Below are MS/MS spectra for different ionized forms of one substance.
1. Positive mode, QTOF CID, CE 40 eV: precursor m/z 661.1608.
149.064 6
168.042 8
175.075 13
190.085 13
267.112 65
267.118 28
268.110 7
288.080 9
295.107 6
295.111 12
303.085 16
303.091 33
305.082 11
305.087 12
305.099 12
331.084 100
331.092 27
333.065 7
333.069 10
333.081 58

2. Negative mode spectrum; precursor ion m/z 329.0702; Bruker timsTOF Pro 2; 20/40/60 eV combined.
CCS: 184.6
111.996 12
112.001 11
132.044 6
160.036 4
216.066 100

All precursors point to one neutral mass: 330.0768 from 661.1608 as [2M+H]+, 330.0775 from 329.0702 as [M-H]-.
Q: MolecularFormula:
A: C17H15ClN2O3
Q: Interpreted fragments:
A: from the [M-H]- precursor, 216.066 C12H10NO3-, 132.044 C8H6NO-, 111.996 C5H3ClN-
Q: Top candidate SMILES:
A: O=C(NC1CC1c1ccc2c(c1)OCCO2)c1ccncc1Cl
